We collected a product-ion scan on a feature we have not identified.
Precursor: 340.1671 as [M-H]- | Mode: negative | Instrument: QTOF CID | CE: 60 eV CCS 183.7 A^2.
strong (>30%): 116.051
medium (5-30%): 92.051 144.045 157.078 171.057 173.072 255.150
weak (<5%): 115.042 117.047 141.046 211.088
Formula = C19H23N3O3
Smiles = Cc1nn(-c2ccccc2)cc1C(=O)N(C)C1(C(=O)O)CCCCC1
Name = 1-(N-methyl-3-methyl-1-phenyl-1H-pyrazole-4-amido)cyclohexane-1-carboxylic acid
